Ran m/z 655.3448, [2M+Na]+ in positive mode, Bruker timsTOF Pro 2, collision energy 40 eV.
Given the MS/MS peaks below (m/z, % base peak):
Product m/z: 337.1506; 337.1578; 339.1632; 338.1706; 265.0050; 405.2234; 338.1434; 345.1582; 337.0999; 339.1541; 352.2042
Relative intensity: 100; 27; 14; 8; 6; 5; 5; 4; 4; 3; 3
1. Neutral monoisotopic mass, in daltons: 316.1787
2. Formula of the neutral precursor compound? C18H24N2O3
3. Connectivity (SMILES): CC(=O)N1CCCCC1C(=O)NCC1(O)Cc2ccccc2C1
4. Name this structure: 1-acetyl-N-[(2-hydroxy-2,3-dihydro-1H-inden-2-yl)methyl]piperidine-2-carboxamide
